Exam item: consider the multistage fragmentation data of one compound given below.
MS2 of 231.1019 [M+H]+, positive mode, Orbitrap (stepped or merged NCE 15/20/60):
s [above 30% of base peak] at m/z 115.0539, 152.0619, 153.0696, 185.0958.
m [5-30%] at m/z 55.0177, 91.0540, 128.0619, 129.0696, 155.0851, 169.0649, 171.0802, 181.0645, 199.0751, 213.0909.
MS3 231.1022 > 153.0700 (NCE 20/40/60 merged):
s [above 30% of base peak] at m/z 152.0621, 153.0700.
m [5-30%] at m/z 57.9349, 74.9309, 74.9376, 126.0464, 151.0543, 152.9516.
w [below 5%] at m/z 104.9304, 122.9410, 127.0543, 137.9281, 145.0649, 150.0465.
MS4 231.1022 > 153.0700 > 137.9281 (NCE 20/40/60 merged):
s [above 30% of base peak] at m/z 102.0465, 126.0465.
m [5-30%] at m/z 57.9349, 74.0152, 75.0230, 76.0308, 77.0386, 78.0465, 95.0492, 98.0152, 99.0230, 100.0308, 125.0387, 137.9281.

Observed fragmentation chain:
C14H15O3+ -(C2H6O3)-> C12H9+
Question: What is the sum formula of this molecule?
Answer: C14H14O3
Question: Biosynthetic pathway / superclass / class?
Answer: Shikimates and Phenylpropanoids / Styrylpyrones
Question: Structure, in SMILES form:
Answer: C1C(OC)=CC(=O)OC1C=Cc1ccccc1
Question: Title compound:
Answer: Kawain
